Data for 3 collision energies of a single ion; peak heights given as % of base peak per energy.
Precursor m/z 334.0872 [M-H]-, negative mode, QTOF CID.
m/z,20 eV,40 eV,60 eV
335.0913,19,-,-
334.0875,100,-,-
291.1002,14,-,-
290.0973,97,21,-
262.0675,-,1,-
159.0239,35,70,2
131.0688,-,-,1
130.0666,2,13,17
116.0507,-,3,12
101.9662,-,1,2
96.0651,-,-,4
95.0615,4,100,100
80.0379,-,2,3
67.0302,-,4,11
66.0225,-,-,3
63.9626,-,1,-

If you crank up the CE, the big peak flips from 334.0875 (C15H16N3O4S-) to 95.0615 (C5H7N2-).
FRAGMENTS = 290.0973 C14H16N3O2S-; 130.0666 C9H8N-; 116.0507 C8H6N-; 95.0615 C5H7N2-; 67.0302 C3H3N2-
FORMULA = C15H17N3O4S
SMILES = CCn1cc(S(=O)(=O)N2CC(CC(=O)O)c3ccccc32)cn1
